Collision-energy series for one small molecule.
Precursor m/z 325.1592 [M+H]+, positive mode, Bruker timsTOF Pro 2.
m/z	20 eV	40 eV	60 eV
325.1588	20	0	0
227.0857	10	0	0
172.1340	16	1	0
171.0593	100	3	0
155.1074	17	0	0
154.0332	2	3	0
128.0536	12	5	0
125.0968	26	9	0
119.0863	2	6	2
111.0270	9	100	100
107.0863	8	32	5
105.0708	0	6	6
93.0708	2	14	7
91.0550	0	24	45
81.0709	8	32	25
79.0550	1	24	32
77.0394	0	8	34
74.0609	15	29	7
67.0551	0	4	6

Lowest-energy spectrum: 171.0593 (C7H11N2OS+) on top. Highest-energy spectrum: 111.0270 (C6H7S+) on top.
Suggest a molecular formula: C16H24N2O3S
Structure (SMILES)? O=C(NCCc1ccsc1)NC1CCOC2(CCOCC2)C1
